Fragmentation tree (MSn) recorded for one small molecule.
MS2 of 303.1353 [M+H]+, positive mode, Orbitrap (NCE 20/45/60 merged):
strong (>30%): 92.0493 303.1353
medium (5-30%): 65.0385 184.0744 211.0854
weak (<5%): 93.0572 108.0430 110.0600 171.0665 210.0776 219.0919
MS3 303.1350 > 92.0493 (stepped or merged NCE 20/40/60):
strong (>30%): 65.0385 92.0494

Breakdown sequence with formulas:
C17H15N6+ -(C11H9N5)-> C6H6N+
Q: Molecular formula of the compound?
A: C17H14N6
Q: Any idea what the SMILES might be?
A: c1ccc(-c2cc(NCc3cccnc3)n3ncnc3n2)cc1
